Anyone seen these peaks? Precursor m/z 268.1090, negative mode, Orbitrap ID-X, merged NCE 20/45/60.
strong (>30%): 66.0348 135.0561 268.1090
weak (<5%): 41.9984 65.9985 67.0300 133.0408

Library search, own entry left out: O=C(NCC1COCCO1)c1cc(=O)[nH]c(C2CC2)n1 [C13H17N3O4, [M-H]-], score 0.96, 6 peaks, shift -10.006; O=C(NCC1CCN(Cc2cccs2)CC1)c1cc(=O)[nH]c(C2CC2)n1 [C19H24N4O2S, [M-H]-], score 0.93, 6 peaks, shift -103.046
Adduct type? [M-H]-
Monoisotopic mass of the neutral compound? 269.1164
Which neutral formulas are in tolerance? C15H15N3O2 (-0.6 ppm), C8H15N9S (-3.1 ppm), C12H16FN3O3 (-4.8 ppm); 10 CHNOPSFCl formulas within 5 ppm
Which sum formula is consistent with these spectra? C15H15N3O2
Best-matching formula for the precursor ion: C15H14N3O2-
Key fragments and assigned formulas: 135.0561 C7H7N2O-, 41.9984 CNO-
Molecular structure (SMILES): [nH]1c(C2CC2)nc(C(=O)NCc2ccccc2)cc1=O
